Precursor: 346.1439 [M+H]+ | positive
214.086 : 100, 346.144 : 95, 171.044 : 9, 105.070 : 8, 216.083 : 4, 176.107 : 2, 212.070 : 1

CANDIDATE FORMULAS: C17H20ClN5O (+2.9 ppm), C16H20N5O2P (+3.4 ppm), C12H26ClFN3O3P (-5.2 ppm), C12H22F3N3O3S (+9.3 ppm); 64 CHNOPSFCl formulas within 10 ppm
FORMULA: C17H20ClN5O
GROUPS: amide; benzene ring; piperazine; pyrimidine; aryl chloride
SMILES: Cc1ccccc1CC(=O)N1CCN(c2ncnc(N)c2Cl)CC1
INSTRUMENT: Bruker timsTOF Pro 2
COLLISION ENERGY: 20 eV
CCS: 167.6
